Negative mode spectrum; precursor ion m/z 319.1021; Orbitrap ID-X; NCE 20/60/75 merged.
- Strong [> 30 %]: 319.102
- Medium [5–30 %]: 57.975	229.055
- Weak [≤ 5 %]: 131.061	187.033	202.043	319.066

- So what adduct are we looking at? [M-H]-
- what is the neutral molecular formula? C18H16N4S
- Formula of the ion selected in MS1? C18H15N4S-
- Note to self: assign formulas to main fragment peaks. 229.055 C11H9N4S-
- Annotation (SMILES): Cc1cccc(Nc2ncnc3c2sc2c(C)cc(C)nc23)c1
